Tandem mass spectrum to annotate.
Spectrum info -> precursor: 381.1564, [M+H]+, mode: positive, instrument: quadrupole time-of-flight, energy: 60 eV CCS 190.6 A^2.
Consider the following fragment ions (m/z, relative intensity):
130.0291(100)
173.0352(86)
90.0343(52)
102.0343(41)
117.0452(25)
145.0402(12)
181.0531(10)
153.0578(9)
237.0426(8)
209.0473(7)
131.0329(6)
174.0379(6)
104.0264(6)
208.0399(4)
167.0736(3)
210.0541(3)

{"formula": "C20H20N4O4", "smiles": "COc1ccc(C(N)=O)cc1NC(=O)c1ccccc1-c1nc(C(C)C)no1"}
